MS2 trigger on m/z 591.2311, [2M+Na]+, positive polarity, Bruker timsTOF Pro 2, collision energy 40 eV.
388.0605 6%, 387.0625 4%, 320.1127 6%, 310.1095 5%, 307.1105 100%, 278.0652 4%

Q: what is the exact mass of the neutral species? 284.1195. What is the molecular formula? C13H20N2O3S.
